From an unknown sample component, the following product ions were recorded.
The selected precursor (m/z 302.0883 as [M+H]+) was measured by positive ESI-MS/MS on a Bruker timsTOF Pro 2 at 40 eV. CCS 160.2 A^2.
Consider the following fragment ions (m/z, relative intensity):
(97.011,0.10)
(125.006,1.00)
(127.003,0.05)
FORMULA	C13H19NO3S2
SMILES	Cc1cscc1C(=O)N(C)C1CCCC1S(C)(=O)=O
